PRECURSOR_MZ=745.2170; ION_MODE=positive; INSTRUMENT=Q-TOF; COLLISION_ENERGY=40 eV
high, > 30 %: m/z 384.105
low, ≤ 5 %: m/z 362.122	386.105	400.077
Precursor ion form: [2M+Na]+. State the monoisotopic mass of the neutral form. 361.1148. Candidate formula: C19H20FNO3S. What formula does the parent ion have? C38H40F2N2NaO6S2+. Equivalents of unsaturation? 10.
